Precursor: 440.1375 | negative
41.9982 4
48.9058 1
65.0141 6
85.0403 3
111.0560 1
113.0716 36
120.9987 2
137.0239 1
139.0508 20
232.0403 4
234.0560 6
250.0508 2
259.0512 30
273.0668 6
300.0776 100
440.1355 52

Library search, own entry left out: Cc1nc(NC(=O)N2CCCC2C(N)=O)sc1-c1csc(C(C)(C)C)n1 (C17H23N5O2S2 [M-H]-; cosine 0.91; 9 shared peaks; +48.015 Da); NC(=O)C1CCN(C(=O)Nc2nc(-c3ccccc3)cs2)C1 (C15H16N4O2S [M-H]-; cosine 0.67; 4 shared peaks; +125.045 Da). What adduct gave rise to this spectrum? [M-H]-. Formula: C19H22F3N5O2S. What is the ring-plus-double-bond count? 10. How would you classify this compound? Carboxylic acids and derivatives / Amino acids, peptides, and analogues. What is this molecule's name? alpelisib. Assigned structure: N(C(=O)N1CCCC1C(N)=O)c1nc(C)c(-c2ccnc(C(C)(C)C(F)(F)F)c2)s1. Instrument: Orbitrap ID-X. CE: NCE 20/30/60 merged.
